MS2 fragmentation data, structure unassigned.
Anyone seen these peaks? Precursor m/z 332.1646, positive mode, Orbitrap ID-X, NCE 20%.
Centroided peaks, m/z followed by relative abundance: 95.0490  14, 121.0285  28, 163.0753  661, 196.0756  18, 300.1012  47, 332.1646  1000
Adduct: [M+H]+
Formula: C22H21NO2
Groups: amide, benzene ring
Smiles: CCCOc1ccc(C(=O)Nc2ccc3c4c(cccc24)CC3)cc1
